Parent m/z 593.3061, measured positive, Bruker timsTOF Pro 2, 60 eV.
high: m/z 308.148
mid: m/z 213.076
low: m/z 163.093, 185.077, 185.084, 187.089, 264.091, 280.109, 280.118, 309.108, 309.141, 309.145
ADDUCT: [2M+Na]+
FORMULA: C15H19N5O
RDBE: 9
GROUPS: secondary amine, pyridine, pyrrolidine
SMILES: CN(C)c1ccc(-c2noc(C34CCC3CNC4)n2)nc1
